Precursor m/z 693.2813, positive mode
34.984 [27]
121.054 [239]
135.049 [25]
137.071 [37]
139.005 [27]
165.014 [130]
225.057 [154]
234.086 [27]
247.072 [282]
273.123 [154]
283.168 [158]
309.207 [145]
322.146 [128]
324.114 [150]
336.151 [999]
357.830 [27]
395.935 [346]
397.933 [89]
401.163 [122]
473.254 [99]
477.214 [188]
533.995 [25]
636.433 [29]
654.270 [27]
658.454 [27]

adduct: [2M+Na]+
formula: C17H19F2N3O2
precursor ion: C34H38F4N6NaO4+
fragments: 137.071 C7H9N2O+
rdbe: 9
smiles: CC(C)n1cc(C(=O)N2CCOC(c3ccc(F)c(F)c3)C2)cn1
instrument: Bruker timsTOF Pro 2
collision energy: 20/40/60 eV combined
ccs: 252.1
